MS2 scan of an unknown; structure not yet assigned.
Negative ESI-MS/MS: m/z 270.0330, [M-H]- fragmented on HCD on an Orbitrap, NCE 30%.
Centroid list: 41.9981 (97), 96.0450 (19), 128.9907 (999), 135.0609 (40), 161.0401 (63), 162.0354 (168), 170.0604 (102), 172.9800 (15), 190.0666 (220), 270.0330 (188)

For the [M-H]- case the neutral comes to 270.0330 + 1.0073 = 271.0403 Da.
Candidates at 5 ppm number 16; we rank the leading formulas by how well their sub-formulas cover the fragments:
C11H11FNO4P -2.6 ppm, 100%
C12H11ClFNO3 -3.2 ppm, 100%
C6H12ClFN5O2P +0.6 ppm, 86%
C7H12Cl2FN5O -0.1 ppm, 72%
Spectrum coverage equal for C12H11ClFNO3 and C11H11FNO4P. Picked C12H11ClFNO3, -3.2 ppm, RDBE 7.
Annotated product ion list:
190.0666 C11H9FNO-, loss of CHClO2
170.0604 C11H8NO-, loss of CH2ClFO2
161.0401 C10H6FO-, loss of C2H4ClNO2
128.9907 C6H3ClF-, loss of C6H7NO3
41.9981 CNO-, loss of C11H10ClFO2; cyanate
Fragments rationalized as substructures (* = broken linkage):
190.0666 *c1c(F)cccc1C(=O)N1CCCC1*
128.9907 *c1cccc(F)c1Cl
All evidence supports C12H11ClFNO3 with the connectivity O=C(O)C1CCCN1C(=O)c1cccc(F)c1Cl.
